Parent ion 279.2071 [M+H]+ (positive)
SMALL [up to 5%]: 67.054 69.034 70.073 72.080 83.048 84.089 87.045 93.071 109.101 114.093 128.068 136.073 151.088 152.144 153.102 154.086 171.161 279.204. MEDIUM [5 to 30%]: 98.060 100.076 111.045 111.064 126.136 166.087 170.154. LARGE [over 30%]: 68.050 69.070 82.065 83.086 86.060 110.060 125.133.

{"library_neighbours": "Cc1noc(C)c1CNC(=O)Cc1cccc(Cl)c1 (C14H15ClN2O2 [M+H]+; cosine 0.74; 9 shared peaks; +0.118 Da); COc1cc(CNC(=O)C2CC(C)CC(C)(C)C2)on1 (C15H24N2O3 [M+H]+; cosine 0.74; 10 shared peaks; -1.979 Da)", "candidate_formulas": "C16H26N2O2 (+1.4 ppm), C13H27FN2O3 (-2.7 ppm), C11H27ClN6 (+4.5 ppm), C14H31O3P (-4.5 ppm), C15H31ClO2 (-5.2 ppm); 7 CHNOPSFCl formulas within 10 ppm", "formula": "C16H26N2O2", "groups": "amide", "smiles": "C1CC(C)C(C)(C)C1(C)C(=O)NCc1c(C)noc1C", "instrument": "Bruker timsTOF Pro 2", "collision_energy": "40 eV", "ccs": "169.9"}
